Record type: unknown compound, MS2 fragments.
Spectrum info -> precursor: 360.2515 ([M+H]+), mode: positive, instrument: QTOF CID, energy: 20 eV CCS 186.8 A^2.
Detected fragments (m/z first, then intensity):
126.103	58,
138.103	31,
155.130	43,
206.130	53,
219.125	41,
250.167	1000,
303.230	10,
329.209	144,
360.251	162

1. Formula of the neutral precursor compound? C18H29N7O
2. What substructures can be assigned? lactam; secondary amine; pyrazole
3. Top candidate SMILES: CCCn1c(C)nnc1CNC1CC(=O)N(C)C1c1c(C)nn(C)c1C
